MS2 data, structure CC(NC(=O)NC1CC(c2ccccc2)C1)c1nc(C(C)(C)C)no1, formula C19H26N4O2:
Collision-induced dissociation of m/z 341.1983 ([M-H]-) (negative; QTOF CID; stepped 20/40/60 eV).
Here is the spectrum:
strong (>30%): 85.041 215.119 341.198
medium (5-30%): 111.020 111.044 151.088 189.103 240.115
weak (<5%): 231.110
CCS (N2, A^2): 185.1
